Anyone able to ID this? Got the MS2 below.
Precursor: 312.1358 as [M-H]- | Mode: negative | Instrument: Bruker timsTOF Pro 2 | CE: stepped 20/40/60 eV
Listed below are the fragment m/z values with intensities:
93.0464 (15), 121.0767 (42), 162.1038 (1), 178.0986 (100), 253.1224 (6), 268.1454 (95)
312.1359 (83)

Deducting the [M-H]- adduct from the precursor gives 312.1358 + 1.0073 = 313.1431 Da.
Got 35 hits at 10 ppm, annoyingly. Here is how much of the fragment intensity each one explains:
C17H19N3O3 +1.4 ppm, 100%
C14H20FN3O4 -2.3 ppm, 100%
C11H20N7O2P +4.7 ppm, 100%
Parsimony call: C17H19N3O3 (+1.4 ppm, RDBE 10) beats C14H20FN3O4, which covers the fragments equally but needs more heteroatom kinds.
Peak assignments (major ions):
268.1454 C16H18N3O-, loss of carbon dioxide (CO2)
178.0986 C9H12N3O-, loss of C8H6O2
121.0767 C7H9N2-, loss of C10H9NO3
Formula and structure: C17H19N3O3; CC(C)c1ncncc1C(=O)N(C)Cc1ccc(C(=O)O)cc1
